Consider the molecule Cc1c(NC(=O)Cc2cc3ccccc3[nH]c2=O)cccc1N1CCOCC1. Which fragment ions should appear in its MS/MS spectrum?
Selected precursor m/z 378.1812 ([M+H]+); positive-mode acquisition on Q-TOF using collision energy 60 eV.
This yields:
strong (>30%): 158.0606 [C10H8NO+] 130.0656 [C9H8N+]
medium (5-30%): 115.0552 [C9H7+] 103.0544 [C8H7+]
weak (<5%): 128.0503 [C9H6N+]
